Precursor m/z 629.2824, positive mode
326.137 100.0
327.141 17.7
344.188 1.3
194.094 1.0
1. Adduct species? [2M+Na]+
2. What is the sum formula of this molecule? C17H21NO4
3. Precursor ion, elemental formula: C34H42N2NaO8+
4. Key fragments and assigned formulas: 326.137 C17H21NNaO4+
5. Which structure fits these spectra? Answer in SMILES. CCc1ccc2occ(C(=O)N3CCCC(O)(CO)C3)c2c1
6. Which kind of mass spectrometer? Bruker timsTOF Pro 2
7. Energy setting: 60 eV
8. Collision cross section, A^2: 245.1
